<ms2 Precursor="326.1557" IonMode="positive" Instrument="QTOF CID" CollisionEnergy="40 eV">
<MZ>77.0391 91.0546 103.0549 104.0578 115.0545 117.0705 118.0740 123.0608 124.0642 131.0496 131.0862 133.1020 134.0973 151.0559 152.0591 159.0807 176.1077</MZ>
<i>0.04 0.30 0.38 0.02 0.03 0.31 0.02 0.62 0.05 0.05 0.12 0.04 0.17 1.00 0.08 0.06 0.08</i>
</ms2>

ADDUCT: [M+H]+
DIAGNOSTIC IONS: 91.0546 = benzyl/tropylium, 77.0391 = phenyl
FORMULA: C20H20FNO2
RDBE: 11
SMILES: O=C(CC1CC1c1ccccc1)NC1CCOc2c(F)cccc21
